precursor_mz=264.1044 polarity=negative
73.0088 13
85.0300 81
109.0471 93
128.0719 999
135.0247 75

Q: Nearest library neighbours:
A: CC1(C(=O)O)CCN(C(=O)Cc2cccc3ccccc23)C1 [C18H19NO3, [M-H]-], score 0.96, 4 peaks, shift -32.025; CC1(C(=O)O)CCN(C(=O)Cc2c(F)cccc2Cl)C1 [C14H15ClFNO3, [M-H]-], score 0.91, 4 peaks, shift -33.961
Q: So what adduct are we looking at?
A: [M-H]-
Q: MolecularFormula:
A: C14H16FNO3
Q: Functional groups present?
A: carboxylic acid; amide; benzene ring; pyrrolidine; aryl fluoride
Q: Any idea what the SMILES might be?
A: CC1(C(=O)O)CCN(C(=O)Cc2ccc(F)cc2)C1
Q: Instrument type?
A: Bruker timsTOF Pro 2
Q: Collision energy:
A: 60 eV
Q: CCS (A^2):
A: 164.1
